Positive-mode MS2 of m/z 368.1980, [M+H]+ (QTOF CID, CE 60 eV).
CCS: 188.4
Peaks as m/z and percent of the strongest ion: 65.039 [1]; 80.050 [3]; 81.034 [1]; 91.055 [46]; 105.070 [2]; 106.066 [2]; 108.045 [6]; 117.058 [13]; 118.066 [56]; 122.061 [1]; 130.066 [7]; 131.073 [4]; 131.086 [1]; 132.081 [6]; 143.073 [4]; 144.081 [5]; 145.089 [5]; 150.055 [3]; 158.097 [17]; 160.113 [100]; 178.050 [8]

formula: C21H25N3O3
smiles: c1(C(=O)N(C)Cc2ccccc2N2CCCC2)cc(NC(C)=O)ccc1O
